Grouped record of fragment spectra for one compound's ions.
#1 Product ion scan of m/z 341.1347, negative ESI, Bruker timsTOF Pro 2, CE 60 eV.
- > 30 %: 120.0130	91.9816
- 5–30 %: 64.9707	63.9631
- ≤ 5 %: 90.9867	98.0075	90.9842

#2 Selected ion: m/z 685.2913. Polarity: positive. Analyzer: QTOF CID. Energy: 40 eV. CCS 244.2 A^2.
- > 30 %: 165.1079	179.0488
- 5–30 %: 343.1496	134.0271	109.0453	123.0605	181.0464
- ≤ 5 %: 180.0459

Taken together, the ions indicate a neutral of 342.1420 from 341.1347 as [M-H]-; 342.1420 from 685.2913 as [2M+H]+.
1. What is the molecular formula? C16H23FN2O3S
2. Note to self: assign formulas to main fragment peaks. from the [M-H]- precursor, 120.0130 C3H6NO2S-; 91.9816 CH2NO2S-; 64.9707 HO2S-; 63.9631 O2S-
3. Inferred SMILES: CC(C)(C)C(NC(=O)CN1CCCS1(=O)=O)c1ccc(F)cc1
